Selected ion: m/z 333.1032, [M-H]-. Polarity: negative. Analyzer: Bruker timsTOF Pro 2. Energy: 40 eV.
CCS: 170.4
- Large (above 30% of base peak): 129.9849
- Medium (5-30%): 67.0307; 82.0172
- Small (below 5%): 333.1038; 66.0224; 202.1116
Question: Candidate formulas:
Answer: C15H18N4O3S (+1.5 ppm), C18H14F4N2 (+3.5 ppm), C11H24ClFN2O4S (-7.4 ppm); 77 CHNOPSFCl formulas within 10 ppm
Question: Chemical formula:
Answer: C15H18N4O3S
Question: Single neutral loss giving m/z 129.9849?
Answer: C12H15N2O
Question: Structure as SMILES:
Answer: O=S(=O)(Nc1cccc(CN2CCCCC2=O)c1)c1cn[nH]c1
